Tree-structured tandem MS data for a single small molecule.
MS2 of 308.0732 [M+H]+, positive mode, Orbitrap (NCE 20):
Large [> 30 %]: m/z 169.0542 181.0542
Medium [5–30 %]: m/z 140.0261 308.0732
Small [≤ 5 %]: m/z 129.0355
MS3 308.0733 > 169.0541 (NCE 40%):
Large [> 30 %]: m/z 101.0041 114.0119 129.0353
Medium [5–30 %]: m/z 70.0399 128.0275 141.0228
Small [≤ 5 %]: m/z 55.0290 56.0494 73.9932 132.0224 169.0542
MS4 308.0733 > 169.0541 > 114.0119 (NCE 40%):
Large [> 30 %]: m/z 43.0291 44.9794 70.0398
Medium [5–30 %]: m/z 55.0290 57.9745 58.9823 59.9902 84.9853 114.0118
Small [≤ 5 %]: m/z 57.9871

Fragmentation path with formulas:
C13H15ClN5S+ -(C7H6ClN)-> C6H9N4S+ -(C3H5N)-> C3H4N3S+
1. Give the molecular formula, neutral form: C13H14ClN5S
2. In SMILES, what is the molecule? CCn1c(CNc2ccc(Cl)cc2)nnc1SCC#N
